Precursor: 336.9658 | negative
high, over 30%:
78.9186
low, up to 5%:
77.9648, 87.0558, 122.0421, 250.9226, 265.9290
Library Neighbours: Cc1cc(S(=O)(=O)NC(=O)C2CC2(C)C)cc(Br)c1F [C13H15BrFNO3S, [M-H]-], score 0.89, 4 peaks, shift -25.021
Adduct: [M-H]-
Neutral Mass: 337.9736
Formula: C10H12BrFN2O3S
Smiles: Cc1cc(F)c(Br)cc1S(=O)(=O)NC(C)C(N)=O
Instrument: Bruker timsTOF Pro 2
Collision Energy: 60 eV
Ccs: 159.8
